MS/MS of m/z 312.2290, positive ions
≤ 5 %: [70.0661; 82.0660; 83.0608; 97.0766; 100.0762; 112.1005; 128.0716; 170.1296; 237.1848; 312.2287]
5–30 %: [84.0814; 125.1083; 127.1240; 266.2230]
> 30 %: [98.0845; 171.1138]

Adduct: [M+H]+
Candidate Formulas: C16H29N3O3 (+2.7 ppm), C10H30N7O2P (+6.0 ppm), C9H26FN9O2 (+7.6 ppm), C16H32ClF2N (+8.3 ppm); 11 CHNOPSFCl formulas within 10 ppm
Formula: C16H29N3O3
Smiles: CC1CCCC(NC(=O)CN2CCN(C(C)C(=O)O)CC2)C1
Name: 2-(4-{[(3-methylcyclohexyl)carbamoyl]methyl}piperazin-1-yl)propanoic acid
Instrument: Bruker timsTOF Pro 2
Collision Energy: 40 eV
Ccs: 184.0
